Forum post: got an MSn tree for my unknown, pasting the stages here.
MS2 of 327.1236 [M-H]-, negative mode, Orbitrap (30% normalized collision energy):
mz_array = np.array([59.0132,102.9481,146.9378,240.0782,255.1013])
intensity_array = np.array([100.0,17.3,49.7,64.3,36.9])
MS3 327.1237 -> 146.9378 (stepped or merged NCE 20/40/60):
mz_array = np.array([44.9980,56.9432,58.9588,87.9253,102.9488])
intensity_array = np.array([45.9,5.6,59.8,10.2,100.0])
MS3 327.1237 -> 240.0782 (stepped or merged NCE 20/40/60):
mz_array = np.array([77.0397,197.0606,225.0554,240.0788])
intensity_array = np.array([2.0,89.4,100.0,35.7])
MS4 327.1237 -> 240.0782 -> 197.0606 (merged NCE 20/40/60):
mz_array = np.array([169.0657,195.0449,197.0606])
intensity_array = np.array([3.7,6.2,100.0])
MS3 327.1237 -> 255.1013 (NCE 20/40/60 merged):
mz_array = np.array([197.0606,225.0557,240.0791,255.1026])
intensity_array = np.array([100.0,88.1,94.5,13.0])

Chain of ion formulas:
C19H19O5- -(C4H7O2)-> C15H12O3- -(C2H3O)-> C13H9O2-
C19H19O5- -(C3H4O2)-> C16H15O3-
- What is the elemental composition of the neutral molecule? C19H20O5
- Proposed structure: COc1ccc(C(=O)C(CCC(=O)O)c2ccc(OC)cc2)cc1
